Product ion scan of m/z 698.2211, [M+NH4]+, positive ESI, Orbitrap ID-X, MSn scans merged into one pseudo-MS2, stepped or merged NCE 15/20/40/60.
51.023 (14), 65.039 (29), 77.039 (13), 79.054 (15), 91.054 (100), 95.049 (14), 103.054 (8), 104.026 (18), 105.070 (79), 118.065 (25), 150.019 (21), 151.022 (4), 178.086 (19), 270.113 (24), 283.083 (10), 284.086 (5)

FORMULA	C34H36N2O9S2
PRECURSOR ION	C34H40N3O9S2+
FRAGMENTS	270.113 C16H16NO3+; 178.086 C10H12NO2+; 118.065 C8H8N+; 105.070 C8H9+; 91.054 C7H7+
NAME	PTP1B-IN-2
SMILES	COC(=O)CN(c1ccc(CN(c2ccc(OCc3ccc(C)cc3)c(C(=O)OC)c2)S(=O)(=O)Cc2ccccc2)cc1)S(C)(=O)=O
